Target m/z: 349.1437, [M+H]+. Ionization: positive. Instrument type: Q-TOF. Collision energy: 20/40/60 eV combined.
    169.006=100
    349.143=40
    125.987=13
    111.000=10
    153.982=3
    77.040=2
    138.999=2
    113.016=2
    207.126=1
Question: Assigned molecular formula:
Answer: C17H21ClN4O2
Question: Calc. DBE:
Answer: 9
Question: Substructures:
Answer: amide; methoxy; benzene ring; piperidine; aryl chloride
Question: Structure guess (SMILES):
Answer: CCn1cnnc1C1CCN(C(=O)c2ccc(Cl)cc2OC)CC1
